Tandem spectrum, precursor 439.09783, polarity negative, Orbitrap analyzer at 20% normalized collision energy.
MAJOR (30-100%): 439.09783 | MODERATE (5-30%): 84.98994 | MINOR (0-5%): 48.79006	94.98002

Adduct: [M-H]-. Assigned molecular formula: C17H23F3N2O4S2. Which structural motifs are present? tertiary amine, sulfonamide, thioether, benzene ring, trifluoromethyl. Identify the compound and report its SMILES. O=S(=O)(NCC1(N2CCSCC2)CCOCC1)c1ccccc1OC(F)(F)F.
